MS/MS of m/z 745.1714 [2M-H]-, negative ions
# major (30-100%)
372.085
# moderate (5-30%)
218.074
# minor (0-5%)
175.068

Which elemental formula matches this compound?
C18H16FN3O3S
Main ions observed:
175.068 C10H8FN2-
What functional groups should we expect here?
carboxylic acid; amide; benzene ring; thiophene; pyrazole; aryl fluoride
Known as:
3-{[1-(4-fluoro-2-methylphenyl)-1H-pyrazol-3-yl]formamido}-3-(thiophen-3-yl)propanoic acid
Deduced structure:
Cc1cc(F)ccc1-n1ccc(C(=O)NC(CC(=O)O)c2ccsc2)n1
Instrument:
Bruker timsTOF Pro 2
Collision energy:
40 eV
Collision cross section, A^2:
249.6
